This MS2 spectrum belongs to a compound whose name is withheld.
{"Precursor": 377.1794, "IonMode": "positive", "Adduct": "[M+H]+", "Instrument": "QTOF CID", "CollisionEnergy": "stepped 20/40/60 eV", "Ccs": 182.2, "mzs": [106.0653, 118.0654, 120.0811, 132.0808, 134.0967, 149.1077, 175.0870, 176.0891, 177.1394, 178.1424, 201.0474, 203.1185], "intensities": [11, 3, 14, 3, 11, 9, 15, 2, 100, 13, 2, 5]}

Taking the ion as [M+H]+, the neutral mass is 377.1794 - 1.0073 = 376.1721 Da.
A 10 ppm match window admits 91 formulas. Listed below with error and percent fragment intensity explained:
C16H23F3N4O3 -0.3 ppm, 100%
C14H20N10O3 +0.4 ppm, 100%
C11H21FN10O4 -2.7 ppm, 100%
C19H22F2N4O2 +2.8 ppm, 100%
C12H25N8O4P -4.0 ppm, 100%
C14H20N10O3 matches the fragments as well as C19H22F2N4O2; still, the formula is C19H22F2N4O2 (+2.8 ppm, RDBE 10).
Taking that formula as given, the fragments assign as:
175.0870 C10H11N2O+, loss of C9H12F2N2O
149.1077 C9H13N2+, loss of C10H10F2N2O2
134.0967 C9H12N+, loss of C10H11F2N3O2
120.0811 C8H10N+, loss of C11H13F2N3O2
106.0653 C7H8N+, loss of C12H15F2N3O2
The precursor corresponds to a C19H22F2N4O2 species with structure O=C(Nc1cccnc1OCC(F)F)N1CCCN(c2ccccc2)CC1.
